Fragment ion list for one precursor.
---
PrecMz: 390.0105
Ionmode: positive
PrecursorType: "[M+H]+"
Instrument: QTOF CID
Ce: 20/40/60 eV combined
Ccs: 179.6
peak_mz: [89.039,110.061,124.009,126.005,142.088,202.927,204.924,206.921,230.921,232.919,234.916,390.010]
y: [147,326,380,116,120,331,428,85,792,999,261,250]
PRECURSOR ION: C15H18BrClNO4+
FORMULA: C15H17BrClNO4
GROUPS: carboxylic acid, amide, methoxy, benzene ring, pyrrolidine, aryl chloride, aryl bromide
SMILES: COCC1(C(=O)O)CCN(C(=O)c2cc(C)c(Br)c(Cl)c2)C1
